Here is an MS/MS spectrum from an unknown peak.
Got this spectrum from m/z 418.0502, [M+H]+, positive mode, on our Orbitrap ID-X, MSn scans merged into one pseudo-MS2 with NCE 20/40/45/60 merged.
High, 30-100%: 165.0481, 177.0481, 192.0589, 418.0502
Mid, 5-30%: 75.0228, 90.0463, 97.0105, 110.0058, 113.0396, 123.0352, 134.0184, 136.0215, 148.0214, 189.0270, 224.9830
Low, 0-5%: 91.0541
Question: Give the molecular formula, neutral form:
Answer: C16H14F3N3O3S2
Question: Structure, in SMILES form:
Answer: Cn1nc(-c2cccs2)cc1CNS(=O)(=O)c1ccc(OC(F)(F)F)cc1
